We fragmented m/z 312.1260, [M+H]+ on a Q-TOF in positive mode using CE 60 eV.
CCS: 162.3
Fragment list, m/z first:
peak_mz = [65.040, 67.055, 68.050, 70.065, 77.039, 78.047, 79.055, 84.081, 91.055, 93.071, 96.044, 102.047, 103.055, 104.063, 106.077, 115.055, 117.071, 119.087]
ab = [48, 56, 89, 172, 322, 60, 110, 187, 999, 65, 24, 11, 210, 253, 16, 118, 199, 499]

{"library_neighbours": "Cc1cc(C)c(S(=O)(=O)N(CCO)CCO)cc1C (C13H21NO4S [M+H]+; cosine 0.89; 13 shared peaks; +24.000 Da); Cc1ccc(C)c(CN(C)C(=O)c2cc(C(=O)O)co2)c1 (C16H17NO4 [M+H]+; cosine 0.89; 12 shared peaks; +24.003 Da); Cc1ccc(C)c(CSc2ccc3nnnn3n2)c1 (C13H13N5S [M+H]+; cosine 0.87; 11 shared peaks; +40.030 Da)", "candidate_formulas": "C15H21NO4S (-1.3 ppm), C10H22ClN5O2S (+1.4 ppm), C16H17N5S (-5.6 ppm), C13H24ClFNO2P (-9.6 ppm); 36 CHNOPSFCl formulas within 10 ppm", "formula": "C15H21NO4S", "name": "3-(N-cyclopropyl-2,4,6-trimethylbenzenesulfonamido)propanoic acid", "smiles": "Cc1cc(C)c(S(=O)(=O)N(CCC(=O)O)C2CC2)c(C)c1"}
